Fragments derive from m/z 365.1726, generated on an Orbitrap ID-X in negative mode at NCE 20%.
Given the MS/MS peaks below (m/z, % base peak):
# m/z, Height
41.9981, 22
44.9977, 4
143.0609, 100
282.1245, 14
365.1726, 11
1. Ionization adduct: [M-H]-
2. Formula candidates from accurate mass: C11H26N8O4S (+0.3 ppm), C19H22N6O2 (-1.5 ppm), C11H24ClFN10O (-2.3 ppm), C16H28F2N2O3S (+2.7 ppm), C17H35O2PS2 (-4.7 ppm); 33 CHNOPSFCl formulas within 5 ppm
3. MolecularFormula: C19H22N6O2
4. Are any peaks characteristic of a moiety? 41.9981 = cyanate
5. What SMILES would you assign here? N(C(=O)c1ncnn1C)C1CC(Cn2ccnc2-c2ccccc2)CC1O
